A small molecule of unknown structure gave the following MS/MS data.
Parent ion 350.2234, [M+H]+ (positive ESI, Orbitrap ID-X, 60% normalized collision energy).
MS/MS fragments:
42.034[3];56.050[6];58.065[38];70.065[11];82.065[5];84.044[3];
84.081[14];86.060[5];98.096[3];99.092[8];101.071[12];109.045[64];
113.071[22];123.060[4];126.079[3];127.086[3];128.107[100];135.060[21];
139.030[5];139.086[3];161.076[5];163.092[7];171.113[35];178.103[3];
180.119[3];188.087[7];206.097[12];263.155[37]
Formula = C19H28FN3O2
Smiles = C1CCC(Cc2ccc(F)cc2)N1C(=O)NC(C)CN1CCOCC1
